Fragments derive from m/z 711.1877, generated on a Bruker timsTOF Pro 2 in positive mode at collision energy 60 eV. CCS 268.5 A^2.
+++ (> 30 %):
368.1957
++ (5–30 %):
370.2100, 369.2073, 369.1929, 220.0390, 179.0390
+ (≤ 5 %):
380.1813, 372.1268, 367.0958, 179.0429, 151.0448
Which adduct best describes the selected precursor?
[2M+Na]+
Which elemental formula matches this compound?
C18H17FN2O2S
Which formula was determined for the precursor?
C36H34F2N4NaO4S2+
